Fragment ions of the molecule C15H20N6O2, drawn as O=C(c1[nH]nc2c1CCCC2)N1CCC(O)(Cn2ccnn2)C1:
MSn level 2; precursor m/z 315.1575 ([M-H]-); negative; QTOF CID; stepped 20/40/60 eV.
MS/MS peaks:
strong (>30%): 315.1586 [C15H19N6O2-] 232.1098 [C12H14N3O2-] 246.1238 [C13H16N3O2-] 121.0758 [C7H9N2-]
medium (5-30%): 110.0256 [C5H4NO2-] 214.0977 [C12H12N3O-]
weak (<5%): 119.0593 84.0451 [C4H6NO-]
CCS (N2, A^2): 197.9
